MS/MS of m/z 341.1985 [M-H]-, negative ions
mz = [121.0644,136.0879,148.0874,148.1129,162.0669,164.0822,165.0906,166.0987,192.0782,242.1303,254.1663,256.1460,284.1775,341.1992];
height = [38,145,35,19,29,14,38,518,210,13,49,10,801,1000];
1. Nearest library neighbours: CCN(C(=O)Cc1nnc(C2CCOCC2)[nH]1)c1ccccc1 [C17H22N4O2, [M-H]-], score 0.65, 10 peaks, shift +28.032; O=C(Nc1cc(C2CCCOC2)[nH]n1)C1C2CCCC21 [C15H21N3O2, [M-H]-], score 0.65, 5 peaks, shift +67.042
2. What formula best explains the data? C19H26N4O2
3. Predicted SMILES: CC(C)c1cccc(N(C)C(=O)Cc2nnc(C3CCOCC3)[nH]2)c1
4. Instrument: Bruker timsTOF Pro 2
5. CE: stepped 20/40/60 eV
6. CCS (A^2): 188.0
